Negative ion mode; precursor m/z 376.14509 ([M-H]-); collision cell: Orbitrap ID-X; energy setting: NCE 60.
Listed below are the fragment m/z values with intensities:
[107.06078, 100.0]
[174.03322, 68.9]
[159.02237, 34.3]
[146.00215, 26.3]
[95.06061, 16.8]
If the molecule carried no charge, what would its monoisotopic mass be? 377.1522
What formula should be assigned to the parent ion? C17H22N5O3S-
Formula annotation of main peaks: 107.06078 C6H7N2-
Q: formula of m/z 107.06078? C6H7N2-
Identify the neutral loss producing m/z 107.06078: C11H15N3O3S
Empirical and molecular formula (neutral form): C17H23N5O3S
Unsaturation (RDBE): 9
Does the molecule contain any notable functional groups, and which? amide; sulfonamide; pyridine; piperidine; imidazole
Structure, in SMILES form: CCn1cnc(S(=O)(=O)N2CCC(C(=O)Nc3ncccc3C)CC2)c1
Library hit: 1-[(1-ethyl-1H-imidazol-4-yl)sulfonyl]-N-(3-methylpyridin-2-yl)piperidine-4-carboxamide
